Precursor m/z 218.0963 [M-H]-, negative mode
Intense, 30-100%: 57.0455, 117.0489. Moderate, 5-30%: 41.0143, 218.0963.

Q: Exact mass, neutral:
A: 219.1041
Q: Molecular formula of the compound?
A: C8H17N3O2S
Q: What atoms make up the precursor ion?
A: C8H16N3O2S-
Q: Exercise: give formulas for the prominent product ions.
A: 117.0489 C4H9N2S-, 57.0455 C2H5N2-, 41.0143 CHN2-
Q: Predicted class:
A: Organic acids and derivatives > Carboxylic acids and derivatives
Q: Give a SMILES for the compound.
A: CC(N)=NCCSCCC(N)C(=O)O
Q: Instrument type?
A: Orbitrap ID-X, MSn scans merged into one pseudo-MS2
Q: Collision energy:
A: stepped or merged NCE 15/20/40/60
